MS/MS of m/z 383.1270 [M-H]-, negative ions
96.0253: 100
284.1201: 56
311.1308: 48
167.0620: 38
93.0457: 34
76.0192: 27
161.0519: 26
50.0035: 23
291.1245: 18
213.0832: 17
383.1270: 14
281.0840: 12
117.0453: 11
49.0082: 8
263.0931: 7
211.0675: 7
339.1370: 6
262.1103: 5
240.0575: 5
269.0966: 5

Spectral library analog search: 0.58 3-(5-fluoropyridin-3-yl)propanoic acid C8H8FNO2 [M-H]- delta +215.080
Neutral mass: 384.1346
Possible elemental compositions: C18H17FN6O3 (-0.9 ppm), C17H27ClF2O3S (+1.4 ppm), C13H25F5N2OS2 (+3.7 ppm), C26H18F2O (+4.4 ppm); 68 CHNOPSFCl formulas within 5 ppm
What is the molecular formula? C18H17FN6O3
What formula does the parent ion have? C18H16FN6O3-
Which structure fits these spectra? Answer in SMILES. CCN(CCc1cn(-c2cncc(C(=O)O)c2)nn1)C(=O)c1cncc(F)c1
Instrument: Orbitrap ID-X, MSn scans merged into one pseudo-MS2
Collision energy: merged NCE 20/30/40/60
